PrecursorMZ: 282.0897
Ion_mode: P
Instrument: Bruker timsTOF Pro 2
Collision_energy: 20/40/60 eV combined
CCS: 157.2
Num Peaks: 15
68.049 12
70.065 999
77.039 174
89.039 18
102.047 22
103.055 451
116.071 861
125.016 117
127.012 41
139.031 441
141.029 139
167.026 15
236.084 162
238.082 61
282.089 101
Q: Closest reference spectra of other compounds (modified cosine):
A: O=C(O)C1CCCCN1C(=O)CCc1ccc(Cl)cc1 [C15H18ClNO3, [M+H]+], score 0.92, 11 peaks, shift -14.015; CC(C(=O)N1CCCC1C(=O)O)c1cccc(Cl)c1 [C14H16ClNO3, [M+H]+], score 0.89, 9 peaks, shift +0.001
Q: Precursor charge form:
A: [M+H]+
Q: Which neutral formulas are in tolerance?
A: C13H8FN7 (-0.3 ppm), C14H16ClNO3 (+2.0 ppm), C15H11N3O3 (+8.5 ppm); 33 CHNOPSFCl formulas within 10 ppm
Q: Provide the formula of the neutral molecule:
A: C14H16ClNO3
Q: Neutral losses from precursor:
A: CH2O2 (formic acid (or H2O + CO)) to 236.084
Q: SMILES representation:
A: O=C(O)C1CCCN1C(=O)CCc1cccc(Cl)c1
